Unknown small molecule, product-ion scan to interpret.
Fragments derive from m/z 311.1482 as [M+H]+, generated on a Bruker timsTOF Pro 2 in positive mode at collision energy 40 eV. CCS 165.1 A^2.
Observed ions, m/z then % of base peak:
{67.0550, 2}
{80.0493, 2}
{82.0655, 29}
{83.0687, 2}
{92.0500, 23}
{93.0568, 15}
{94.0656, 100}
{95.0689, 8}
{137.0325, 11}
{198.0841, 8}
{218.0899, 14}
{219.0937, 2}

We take [M+H]+, so the intact neutral weighs 311.1482 - 1.0073 = 310.1409 Da.
33 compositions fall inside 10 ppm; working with C15H17F3N4 (+1.3 ppm; RDBE 8).
So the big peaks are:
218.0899 C9H11F3N3+, loss of C6H7N
198.0841 C9H10F2N3+, loss of C6H8FN
137.0325 C4H4F3N2+, loss of C11H14N2
94.0656 C6H8N+, loss of C9H10F3N3
92.0500 C6H6N+, loss of C9H12F3N3
82.0655 C5H8N+, loss of C10H10F3N3
Pieces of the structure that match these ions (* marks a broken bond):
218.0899 *N1CCC(c2nc(C(F)(F)F)c[nH]2)CC1
137.0325 *c1nc(C(F)(F)F)c[nH]1
94.0656 *Cc1cccnc1
92.0500 *Cc1cccnc1
Record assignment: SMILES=c1ncccc1CN1CCC(c2nc(C(F)(F)F)c[nH]2)CC1; formula=C15H17F3N4
